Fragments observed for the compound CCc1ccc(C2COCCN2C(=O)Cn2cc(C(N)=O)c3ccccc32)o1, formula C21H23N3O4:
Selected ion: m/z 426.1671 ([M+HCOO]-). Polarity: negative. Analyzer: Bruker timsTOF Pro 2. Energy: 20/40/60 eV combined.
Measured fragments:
{"MZ": [87.0091, 89.0241, 93.0326, 106.0290, 116.0496, 130.0666, 150.0563, 152.0697, 159.0576, 171.0565, 173.0723, 199.0521, 217.0619, 380.1614, 426.1671],
 "rel_int": [4, 22, 3, 2, 9, 16, 5, 2, 11, 53, 54, 3, 88, 100, 10]}
